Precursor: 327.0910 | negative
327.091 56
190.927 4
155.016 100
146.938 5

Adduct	[M-H]-
Formula	C16H16N4O2S
Precursor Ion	C16H15N4O2S-
Rdbe	11
Groups	sulfonamide, benzene ring
Smiles	Cc1ccc(S(=O)(=O)Nn2nnc(-c3ccccc3)c2C)cc1
Instrument	Orbitrap ID-X
Collision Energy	20% (normalized)
